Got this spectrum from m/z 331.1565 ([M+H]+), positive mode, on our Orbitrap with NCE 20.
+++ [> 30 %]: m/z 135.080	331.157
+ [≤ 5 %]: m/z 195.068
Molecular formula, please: C19H23ClN2O. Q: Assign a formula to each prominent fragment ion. 195.068 C10H12ClN2+; 135.080 C9H11O+. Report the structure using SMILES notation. CCOc1ccccc1CN1CCN(c2ccc(Cl)cc2)CC1.
